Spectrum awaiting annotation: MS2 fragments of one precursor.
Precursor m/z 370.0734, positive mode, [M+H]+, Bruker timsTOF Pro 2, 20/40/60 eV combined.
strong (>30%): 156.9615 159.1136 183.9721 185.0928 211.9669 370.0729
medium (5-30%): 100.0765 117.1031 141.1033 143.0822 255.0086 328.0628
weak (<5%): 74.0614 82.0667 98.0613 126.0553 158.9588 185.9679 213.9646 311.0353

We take [M+H]+, so the intact neutral weighs 370.0734 - 1.0073 = 369.0661 Da.
138 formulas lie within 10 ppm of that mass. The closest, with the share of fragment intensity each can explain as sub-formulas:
C13H16N5O4PS +0.2 ppm, 97%
C14H16ClN5O3S -0.3 ppm, 97%
C11H14ClF2N5O5 +2.6 ppm, 97%
C9H19ClF3N5OS2 -2.8 ppm, 90%
C16H17Cl2N3O3 +3.9 ppm, 99%
Top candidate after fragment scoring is C16H17Cl2N3O3 at +3.9 ppm with RDBE 9.
How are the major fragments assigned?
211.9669 C9H4Cl2NO+, loss of C7H14N2O2
185.0928 C8H13N2O3+, loss of C8H5Cl2N
183.9721 C8H4Cl2N+, loss of C8H14N2O3
159.1136 C7H15N2O2+, loss of C9H3Cl2NO
143.0822 C6H11N2O2+, loss of C10H7Cl2NO
141.1033 C7H13N2O+, loss of C9H5Cl2NO2
100.0765 C5H10NO+, loss of C11H8Cl2N2O2; methylene-morpholinium
Product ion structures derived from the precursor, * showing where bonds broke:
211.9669 *C(=O)c1[nH]c2ccc(Cl)cc2c1Cl
185.0928 *C(=O)N1CCOC(CNC(C)=O)C1
183.9721 *c1[nH]c2ccc(Cl)cc2c1Cl
159.1136 *N1CCOC(CNC(C)=O)C1
The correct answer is N-{[4-(3,5-dichloro-1H-indole-2-carbonyl)morpholin-2-yl]methyl}acetamide, C16H17Cl2N3O3, SMILES CC(=O)NCC1CN(C(=O)c2[nH]c3ccc(Cl)cc3c2Cl)CCO1.
